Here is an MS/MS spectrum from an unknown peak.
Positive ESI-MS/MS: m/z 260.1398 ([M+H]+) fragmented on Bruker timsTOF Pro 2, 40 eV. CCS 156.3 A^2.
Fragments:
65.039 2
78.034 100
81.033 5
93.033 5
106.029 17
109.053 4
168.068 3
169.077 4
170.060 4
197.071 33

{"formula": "C14H17N3O2", "smiles": "CN(C)C(CNC(=O)c1ccccn1)c1ccco1", "name": "N-[2-(dimethylamino)-2-(furan-2-yl)ethyl]pyridine-2-carboxamide"}
